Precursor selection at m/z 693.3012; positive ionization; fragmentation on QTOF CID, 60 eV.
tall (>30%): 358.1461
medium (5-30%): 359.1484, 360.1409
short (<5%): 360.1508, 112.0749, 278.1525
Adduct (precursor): [2M+Na]+
What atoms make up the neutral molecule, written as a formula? C18H25NO3S
Proposed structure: O=C(CC1(CS(C)(=O)=O)CC1)NC1(C)CCc2ccccc2C1
